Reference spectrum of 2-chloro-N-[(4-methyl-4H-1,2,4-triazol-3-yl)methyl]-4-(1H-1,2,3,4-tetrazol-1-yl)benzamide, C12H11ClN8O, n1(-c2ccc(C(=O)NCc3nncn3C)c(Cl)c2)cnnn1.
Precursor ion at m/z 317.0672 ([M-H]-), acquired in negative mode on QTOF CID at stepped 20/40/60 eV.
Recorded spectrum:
317.068; 43 (C12H10ClN8O-)
289.061; 24
253.085; 4
206.013; 3
179.013; 100 (C7H4ClN4-)
176.002; 5
170.035; 5
151.007; 76
149.999; 11
137.046; 5 (C5H5N4O-)
115.030; 87
109.052; 2 (C4H5N4-)
65.015; 2 (C3HN2-)
